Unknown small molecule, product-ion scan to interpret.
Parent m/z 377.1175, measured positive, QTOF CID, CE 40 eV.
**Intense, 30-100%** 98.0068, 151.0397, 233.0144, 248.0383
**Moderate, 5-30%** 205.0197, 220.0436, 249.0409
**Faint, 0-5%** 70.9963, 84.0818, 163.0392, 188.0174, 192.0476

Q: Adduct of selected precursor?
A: [M+H]+
Q: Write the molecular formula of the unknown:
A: C18H20N2O5S
Q: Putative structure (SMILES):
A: C1C(C(=O)O)CCCN1C(=O)c1ccc(OCc2cscn2)c(OC)c1
Q: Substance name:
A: 1-{3-methoxy-4-[(1,3-thiazol-4-yl)methoxy]benzoyl}piperidine-3-carboxylic acid
